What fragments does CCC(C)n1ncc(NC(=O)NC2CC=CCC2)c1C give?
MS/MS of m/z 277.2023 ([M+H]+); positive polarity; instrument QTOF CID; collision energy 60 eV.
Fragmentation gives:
#mass/charge Height
69.0458 0.03
77.0394 0.03
79.0294 0.04
79.0553 0.07
81.0457 0.46
81.0713 0.08
82.0532 0.17
96.0564 0.14
97.0403 0.09
98.0718 0.03
107.0248 0.10
124.0514 1.00
